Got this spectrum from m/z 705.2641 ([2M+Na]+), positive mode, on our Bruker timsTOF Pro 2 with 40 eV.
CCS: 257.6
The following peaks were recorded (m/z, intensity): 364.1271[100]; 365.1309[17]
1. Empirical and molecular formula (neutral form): C18H19N3O4
2. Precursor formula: C36H38N6NaO8+
